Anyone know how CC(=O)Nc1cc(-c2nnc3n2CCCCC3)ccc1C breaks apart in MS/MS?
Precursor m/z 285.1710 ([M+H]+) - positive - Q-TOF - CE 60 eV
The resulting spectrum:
large [30-100%]: 133.077 188.107 201.114 [C11H13N4+]
medium [5-30%]: 106.066 [C7H8N+] 118.053 [C7H6N2+] 119.061 [C7H7N2+] 131.061 132.069 134.069 145.077 147.080 173.083 [C9H9N4+] 175.088 186.090 189.103 230.117 [C12H14N4O+]
